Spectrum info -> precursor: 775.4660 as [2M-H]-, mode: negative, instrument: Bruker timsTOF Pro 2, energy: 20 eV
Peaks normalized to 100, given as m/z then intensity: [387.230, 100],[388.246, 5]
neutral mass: 388.2362
formula: C22H32N2O4
fragments: 387.230 C22H31N2O4-
